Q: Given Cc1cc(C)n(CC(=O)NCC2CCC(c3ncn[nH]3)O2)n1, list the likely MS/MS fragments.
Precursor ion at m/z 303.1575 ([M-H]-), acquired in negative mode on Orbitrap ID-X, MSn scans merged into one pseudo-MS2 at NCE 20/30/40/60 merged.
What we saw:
41.0144 12
66.0349 9 C4H4N-
68.0253 8 C2H2N3-
81.0333 4 C3H3N3-
82.0410 4 C3H4N3-
94.0411 2 C4H4N3-
95.0615 3 C5H7N2-
96.0204 3 C3H2N3O-
107.0490 4 C5H5N3-
108.0568 86 C5H6N3-
122.0724 4 C6H8N3-
149.0833 4 C7H9N4-
167.0938 100 C7H11N4O-
194.0936 2 C9H12N3O2-
303.1572 43 C14H19N6O2-
